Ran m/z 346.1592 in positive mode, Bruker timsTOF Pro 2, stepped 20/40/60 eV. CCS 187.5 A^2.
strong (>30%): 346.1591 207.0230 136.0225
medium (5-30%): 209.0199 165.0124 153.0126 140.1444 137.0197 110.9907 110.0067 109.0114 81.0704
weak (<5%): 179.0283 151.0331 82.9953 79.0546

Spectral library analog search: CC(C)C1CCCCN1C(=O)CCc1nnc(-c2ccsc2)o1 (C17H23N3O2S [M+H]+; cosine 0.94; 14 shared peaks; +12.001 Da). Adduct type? [M+H]+. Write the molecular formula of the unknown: C18H23N3O2S. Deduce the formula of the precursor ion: C18H24N3O2S+. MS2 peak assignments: 165.0124 C7H5N2OS+; 140.1444 C9H18N+; 81.0704 C6H9+. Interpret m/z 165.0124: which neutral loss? C11H19NO. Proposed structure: C(=O)(CCc1nnc(-c2ccsc2)o1)N1CCCC2CCCCC21. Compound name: 1-(decahydroquinolin-1-yl)-3-[5-(thiophen-3-yl)-1,3,4-oxadiazol-2-yl]propan-1-one.
